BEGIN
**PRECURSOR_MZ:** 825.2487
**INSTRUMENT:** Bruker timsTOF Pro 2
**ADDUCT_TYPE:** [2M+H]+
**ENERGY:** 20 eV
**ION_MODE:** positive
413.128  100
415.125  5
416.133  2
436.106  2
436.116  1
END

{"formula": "C20H20N4O4S"}
